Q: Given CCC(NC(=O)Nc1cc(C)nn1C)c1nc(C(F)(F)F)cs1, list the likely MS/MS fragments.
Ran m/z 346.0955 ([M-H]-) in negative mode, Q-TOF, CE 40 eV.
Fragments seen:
+++, over 30% at m/z 81.976 [C3NS-]	95.049	110.073 [C5H8N3-]	124.968	151.979 [C4HF3NS-].
++, 5 to 30% at m/z 108.057 [C5H6N3-]	131.973 [C4F2NS-]	192.010 [C7H5F3NS-].
Collision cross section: 182.8
